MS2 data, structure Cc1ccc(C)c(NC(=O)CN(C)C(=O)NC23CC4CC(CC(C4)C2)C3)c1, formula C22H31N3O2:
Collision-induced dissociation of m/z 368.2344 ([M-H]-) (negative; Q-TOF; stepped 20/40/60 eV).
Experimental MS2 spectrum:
Less abundant, 5-30%	247.146
Abundant, above 30% of base peak	120.082	191.119
